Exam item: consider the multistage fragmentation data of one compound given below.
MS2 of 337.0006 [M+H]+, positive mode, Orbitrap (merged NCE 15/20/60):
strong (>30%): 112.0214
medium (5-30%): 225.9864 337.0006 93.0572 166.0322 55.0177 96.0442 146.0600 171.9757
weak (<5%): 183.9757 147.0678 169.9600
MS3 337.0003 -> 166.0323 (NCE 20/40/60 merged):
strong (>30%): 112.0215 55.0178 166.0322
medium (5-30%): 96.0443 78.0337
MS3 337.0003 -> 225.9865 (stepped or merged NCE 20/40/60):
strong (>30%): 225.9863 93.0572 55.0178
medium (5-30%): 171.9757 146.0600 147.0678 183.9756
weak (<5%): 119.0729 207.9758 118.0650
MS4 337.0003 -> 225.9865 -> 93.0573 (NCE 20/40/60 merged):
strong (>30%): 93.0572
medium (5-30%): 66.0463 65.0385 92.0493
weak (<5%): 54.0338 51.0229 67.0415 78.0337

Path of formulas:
C14H14BrN2OS+ -(C6H6BrN)-> C8H8NOS+
C14H14BrN2OS+ -(C5H5NS)-> C9H9BrNO+ -(C3H2BrO)-> C6H7N+
{"formula": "C14H13BrN2OS", "smiles": "O=C(CCSc1ccccn1)Nc1ccc(Br)cc1"}
